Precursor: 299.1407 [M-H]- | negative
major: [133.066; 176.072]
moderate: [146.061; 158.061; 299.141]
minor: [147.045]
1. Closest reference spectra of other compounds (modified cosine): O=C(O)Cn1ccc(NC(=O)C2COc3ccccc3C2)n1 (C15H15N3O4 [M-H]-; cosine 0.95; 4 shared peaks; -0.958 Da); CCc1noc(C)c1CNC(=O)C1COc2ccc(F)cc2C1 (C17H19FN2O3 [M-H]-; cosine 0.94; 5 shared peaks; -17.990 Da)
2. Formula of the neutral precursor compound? C17H20N2O3
3. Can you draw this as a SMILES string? CCc1noc(C)c1CNC(=O)C1COc2ccccc2C1
4. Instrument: Bruker timsTOF Pro 2
5. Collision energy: stepped 20/40/60 eV
6. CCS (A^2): 175.2
